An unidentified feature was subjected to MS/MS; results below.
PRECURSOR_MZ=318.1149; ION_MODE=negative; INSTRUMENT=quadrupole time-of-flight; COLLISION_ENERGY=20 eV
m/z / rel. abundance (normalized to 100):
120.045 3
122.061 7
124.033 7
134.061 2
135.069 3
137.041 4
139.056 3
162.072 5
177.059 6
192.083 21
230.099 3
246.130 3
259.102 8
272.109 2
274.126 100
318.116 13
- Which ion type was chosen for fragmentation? [M-H]-
- Neutral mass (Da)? 319.1220
- Formula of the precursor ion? C17H17FNO4-
- Peak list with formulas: 274.126 C16H17FNO2-, 259.102 C15H14FNO2-, 192.083 C11H11FNO-
- Propose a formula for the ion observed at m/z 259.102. C15H14FNO2-
- What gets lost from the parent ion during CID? CO2 (carbon dioxide) to 274.126
- What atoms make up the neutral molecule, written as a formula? C17H18FNO4
- Ring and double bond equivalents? 9
- Structural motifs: carboxylic acid; methoxy; tertiary amine; benzene ring; pyrrolidine; furan; aryl fluoride
- Report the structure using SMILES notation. COc1ccc(C2CCCN2Cc2ccoc2C(=O)O)cc1F
